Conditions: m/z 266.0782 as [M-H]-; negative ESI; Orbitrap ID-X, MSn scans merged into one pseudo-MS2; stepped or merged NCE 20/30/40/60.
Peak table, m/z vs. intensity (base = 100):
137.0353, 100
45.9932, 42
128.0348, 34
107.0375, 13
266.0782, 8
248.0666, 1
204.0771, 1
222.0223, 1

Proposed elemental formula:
C11H13N3O5
Which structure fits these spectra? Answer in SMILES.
NC(CCC(=O)Nc1ccc([N+](=O)[O-])cc1)C(=O)O
